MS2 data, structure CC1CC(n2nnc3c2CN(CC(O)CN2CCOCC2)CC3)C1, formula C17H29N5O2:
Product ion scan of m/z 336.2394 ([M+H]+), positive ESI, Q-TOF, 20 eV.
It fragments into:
- s, 30-100%: 179.1184, 336.2399
- m, 5-30%: 100.0757, 126.0911, 144.1025, 249.1698
